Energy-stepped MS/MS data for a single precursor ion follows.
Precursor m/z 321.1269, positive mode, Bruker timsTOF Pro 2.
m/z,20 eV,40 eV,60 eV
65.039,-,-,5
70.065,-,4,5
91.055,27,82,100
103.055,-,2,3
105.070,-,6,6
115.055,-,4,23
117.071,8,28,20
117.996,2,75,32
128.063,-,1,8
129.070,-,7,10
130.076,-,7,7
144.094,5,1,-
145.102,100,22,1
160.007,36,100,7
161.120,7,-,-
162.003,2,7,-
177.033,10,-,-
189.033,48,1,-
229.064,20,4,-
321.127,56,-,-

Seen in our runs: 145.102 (C11H13+) tops the low-energy scan, 91.055 (C7H7+) tops the high-energy scan.
adduct: [M+H]+
fragments: 229.064 C9H13N2O3S+; 189.033 C6H9N2O3S+; 160.007 C5H6NO3S+; 145.102 C11H13+; 117.996 C3H4NO2S+; 117.071 C9H9+; 115.055 C9H7+; 91.055 C7H7+
formula: C16H20N2O3S
smiles: Cc1noc(C)c1S(=O)(=O)N1CCCC1Cc1ccccc1
